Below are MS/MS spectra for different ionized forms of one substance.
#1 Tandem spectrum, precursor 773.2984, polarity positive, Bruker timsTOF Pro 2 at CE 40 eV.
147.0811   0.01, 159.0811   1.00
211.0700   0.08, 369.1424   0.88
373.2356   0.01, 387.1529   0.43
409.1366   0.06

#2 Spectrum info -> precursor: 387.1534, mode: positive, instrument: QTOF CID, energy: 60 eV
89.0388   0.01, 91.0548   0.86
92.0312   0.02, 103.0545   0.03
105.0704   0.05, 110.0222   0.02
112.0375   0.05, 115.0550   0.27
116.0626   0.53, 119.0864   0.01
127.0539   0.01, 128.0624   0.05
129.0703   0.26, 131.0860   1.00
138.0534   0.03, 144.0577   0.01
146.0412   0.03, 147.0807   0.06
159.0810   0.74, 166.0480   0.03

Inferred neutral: 386.1456 from 773.2984 as [2M+H]+, 386.1461 from 387.1534 as [M+H]+
formula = C18H21F3N2O4
fragments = from the [M+H]+ precursor, 159.0810 C11H11O+, 147.0807 C10H11O+, 131.0860 C10H11+, 129.0703 C10H9+, 91.0548 C7H7+
smiles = Cc1cccc(CC(CNC(=O)C2CC(=O)N(CC(F)(F)F)C2)C(=O)O)c1
